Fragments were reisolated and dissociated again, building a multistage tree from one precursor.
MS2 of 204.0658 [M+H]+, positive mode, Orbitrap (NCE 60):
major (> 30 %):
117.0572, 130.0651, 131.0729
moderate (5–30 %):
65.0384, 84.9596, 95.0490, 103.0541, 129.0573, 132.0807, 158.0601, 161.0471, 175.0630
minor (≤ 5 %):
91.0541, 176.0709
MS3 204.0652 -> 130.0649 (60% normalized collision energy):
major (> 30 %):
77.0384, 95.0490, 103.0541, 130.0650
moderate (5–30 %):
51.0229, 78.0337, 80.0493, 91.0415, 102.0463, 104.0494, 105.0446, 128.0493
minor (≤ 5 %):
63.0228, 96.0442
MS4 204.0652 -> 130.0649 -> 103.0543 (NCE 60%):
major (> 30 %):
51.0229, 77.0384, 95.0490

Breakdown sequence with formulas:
C11H10NO3+ -(C2H2O3)-> C9H8N+ -(CHN)-> C8H7+
- Which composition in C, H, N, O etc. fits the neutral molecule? C11H9NO3
- What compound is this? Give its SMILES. Cc1nc(-c2ccco2)ccc1C(=O)O
